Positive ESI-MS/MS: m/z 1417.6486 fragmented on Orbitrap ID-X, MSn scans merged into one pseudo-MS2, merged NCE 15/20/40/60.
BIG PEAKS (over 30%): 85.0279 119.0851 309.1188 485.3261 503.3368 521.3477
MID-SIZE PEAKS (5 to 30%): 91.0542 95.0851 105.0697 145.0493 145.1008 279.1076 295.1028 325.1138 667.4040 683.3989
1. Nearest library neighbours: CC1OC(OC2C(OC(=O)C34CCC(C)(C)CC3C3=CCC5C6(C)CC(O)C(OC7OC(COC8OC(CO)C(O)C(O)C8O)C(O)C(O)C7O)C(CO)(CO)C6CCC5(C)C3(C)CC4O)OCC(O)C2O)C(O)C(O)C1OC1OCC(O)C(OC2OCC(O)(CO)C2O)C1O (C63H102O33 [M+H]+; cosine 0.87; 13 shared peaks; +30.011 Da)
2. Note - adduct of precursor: [M+H]+
3. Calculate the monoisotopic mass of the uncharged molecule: 1416.6409
4. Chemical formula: C64H104O34
5. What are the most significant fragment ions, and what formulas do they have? 325.1138 C12H21O10+, 309.1188 C12H21O9+, 295.1028 C11H19O9+, 279.1076 C11H19O8+, 85.0279 C4H5O2+
6. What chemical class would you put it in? Lipids and lipid-like molecules / Prenol lipids
7. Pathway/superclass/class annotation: Terpenoids / Triterpenoids / Oleanane triterpenoids
8. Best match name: Deapi-platycoside E
9. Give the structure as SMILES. CC1OC(OC2C(OC(=O)C34CCC(C)(C)CC3C3=CCC5C6(C)CC(O)C(OC7OC(COC8OC(COC9OC(CO)C(O)C(O)C9O)C(O)C(O)C8O)C(O)C(O)C7O)C(CO)(CO)C6CCC5(C)C3(C)CC4O)OCC(O)C2O)C(O)C(O)C1OC1OCC(O)C(O)C1O
